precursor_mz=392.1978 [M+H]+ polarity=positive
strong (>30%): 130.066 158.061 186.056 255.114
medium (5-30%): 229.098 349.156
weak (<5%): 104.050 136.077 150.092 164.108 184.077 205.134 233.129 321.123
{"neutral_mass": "391.1896", "candidate_formulas": "C20H26FN3O4 (-0.5 ppm), C23H25N3O3 (+2.4 ppm), C12H25N9O6 (-5.8 ppm), C16H30N3O6P (+8.4 ppm); 78 CHNOPSFCl formulas within 10 ppm", "formula": "C23H25N3O3", "fragments": "349.156 C21H21N2O3+, 255.114 C15H15N2O2+, 229.098 C13H13N2O2+, 205.134 C12H17N2O+, 186.056 C11H8NO2+, 164.108 C10H14NO+, 158.061 C10H8NO+, 130.066 C9H8N+", "smiles": "c1(OCC)ccccc1N1CCN(C(=O)c2oc(-c3ccccc3)nc2C)CC1", "instrument": "Bruker timsTOF Pro 2", "collision_energy": "40 eV", "ccs": "203.4"}
